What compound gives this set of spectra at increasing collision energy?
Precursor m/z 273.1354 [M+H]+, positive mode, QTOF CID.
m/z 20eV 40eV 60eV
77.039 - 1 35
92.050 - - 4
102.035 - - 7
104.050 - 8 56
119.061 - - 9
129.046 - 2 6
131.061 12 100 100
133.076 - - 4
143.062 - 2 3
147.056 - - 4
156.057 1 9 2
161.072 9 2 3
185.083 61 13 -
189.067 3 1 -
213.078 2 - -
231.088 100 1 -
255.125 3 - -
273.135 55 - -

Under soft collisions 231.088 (C11H11N4O2+) leads; under hard collisions 131.061 (C8H7N2+) leads.
fragments	231.088 C11H11N4O2+; 185.083 C10H9N4+; 131.061 C8H7N2+; 77.039 C6H5+
formula	C14H16N4O2
smiles	CC(C)c1noc(Cn2c(CO)nc3ccccc32)n1
